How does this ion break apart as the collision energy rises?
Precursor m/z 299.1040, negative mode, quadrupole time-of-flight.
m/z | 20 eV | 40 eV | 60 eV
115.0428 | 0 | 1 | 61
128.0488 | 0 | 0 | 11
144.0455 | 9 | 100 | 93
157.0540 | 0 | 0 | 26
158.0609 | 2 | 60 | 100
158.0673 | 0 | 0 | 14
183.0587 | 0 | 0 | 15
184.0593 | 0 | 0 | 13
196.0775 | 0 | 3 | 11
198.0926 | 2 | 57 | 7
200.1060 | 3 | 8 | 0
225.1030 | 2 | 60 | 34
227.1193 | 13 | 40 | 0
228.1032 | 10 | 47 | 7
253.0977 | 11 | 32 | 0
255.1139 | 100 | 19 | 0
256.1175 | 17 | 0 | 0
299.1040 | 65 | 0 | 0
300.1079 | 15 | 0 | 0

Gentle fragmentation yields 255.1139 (C15H15N2O2-) as the main ion, while stronger fragmentation makes 158.0609 (C10H8NO-) the main ion.
1. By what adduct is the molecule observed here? [M-H]-
2. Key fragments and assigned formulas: 255.1139 C15H15N2O2-; 253.0977 C15H13N2O2-; 228.1032 C14H14NO2-; 227.1193 C14H15N2O-; 225.1030 C14H13N2O-; 198.0926 C13H12NO-; 196.0775 C13H10NO-; 183.0587 C11H7N2O-
3. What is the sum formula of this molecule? C16H16N2O4
4. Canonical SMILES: O=C(O)C1CCCCN1C(=O)c1cccc(-c2cnco2)c1
